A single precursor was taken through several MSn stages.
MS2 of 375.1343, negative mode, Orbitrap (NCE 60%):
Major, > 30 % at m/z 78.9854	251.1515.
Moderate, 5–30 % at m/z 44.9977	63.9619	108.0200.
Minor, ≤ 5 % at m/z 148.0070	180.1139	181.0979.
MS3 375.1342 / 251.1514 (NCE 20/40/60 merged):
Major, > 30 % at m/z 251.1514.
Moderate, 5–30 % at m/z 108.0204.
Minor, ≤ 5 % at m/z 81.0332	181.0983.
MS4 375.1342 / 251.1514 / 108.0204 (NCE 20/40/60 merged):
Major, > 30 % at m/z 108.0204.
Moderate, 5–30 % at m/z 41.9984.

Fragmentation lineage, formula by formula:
C14H23N4O6S-, minus C2H4O4S gives C12H19N4O2-, minus C8H17NO gives C4H2N3O-
Adduct: [M+HCOO]-
Formula: C13H22N4O4S
Smiles: CN(CC(=O)Nc1cnn(CC2CCOCC2)c1)S(C)(=O)=O
